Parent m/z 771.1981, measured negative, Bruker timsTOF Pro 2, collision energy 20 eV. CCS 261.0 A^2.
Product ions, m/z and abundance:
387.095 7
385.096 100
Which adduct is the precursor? [2M-H]-. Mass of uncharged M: 386.1033. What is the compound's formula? C20H19ClN2O4. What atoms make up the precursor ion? C40H37Cl2N4O8-. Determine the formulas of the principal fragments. 385.096 C20H18ClN2O4-.
